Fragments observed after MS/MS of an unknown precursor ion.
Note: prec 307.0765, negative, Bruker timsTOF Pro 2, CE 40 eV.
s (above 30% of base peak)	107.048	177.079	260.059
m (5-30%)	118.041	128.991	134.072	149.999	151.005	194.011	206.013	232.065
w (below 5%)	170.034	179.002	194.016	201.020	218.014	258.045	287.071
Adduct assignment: [M-H]-
Formula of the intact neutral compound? C14H14ClFN4O
Annotation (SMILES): O=C(c1cccc(Cl)c1F)N1CCCCC1c1nc[nH]n1
What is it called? 1-(3-chloro-2-fluorobenzoyl)-2-(1H-1,2,4-triazol-3-yl)piperidine
